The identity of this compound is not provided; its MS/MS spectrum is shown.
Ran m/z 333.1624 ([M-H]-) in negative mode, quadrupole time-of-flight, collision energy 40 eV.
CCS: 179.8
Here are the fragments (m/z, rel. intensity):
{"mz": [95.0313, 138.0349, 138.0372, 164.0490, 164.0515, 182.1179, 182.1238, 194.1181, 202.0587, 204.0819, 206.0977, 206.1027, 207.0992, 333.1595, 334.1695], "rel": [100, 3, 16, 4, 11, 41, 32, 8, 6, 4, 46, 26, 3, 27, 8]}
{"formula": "C18H23FN2O3", "groups": "amide; benzene ring; piperidine; aryl fluoride", "smiles": "CC1(NC(=O)C2CCCN(C(=O)c3ccc(F)cc3)C2)CCOC1"}
